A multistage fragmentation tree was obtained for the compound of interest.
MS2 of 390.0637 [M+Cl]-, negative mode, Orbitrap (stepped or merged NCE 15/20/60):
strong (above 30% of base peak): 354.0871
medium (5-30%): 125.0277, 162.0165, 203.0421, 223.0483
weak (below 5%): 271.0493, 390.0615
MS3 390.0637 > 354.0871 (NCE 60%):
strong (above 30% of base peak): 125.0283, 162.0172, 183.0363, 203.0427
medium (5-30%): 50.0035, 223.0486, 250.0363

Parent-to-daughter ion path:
C16H13ClF4N3O2- -(ClH)-> C16H12F4N3O2-
FORMULA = C16H13F4N3O2
SMILES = NC1(C(=O)Nc2ccc(Oc3ccc(C(F)(F)F)cn3)c(F)c2)CC1
